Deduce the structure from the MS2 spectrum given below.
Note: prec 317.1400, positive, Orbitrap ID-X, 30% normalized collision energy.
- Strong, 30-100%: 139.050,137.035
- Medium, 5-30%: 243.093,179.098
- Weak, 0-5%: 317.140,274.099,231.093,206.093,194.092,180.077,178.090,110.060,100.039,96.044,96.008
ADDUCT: [M+H]+
FORMULA: C16H17FN4O2
NAME: 5-[4-(2-FLUOROPHENYL)PIPERAZINE-1-CARBONYL]-2-METHOXYPYRIMIDINE
SMILES: c1cccc(F)c1N1CCN(C(=O)c2cnc(OC)nc2)CC1
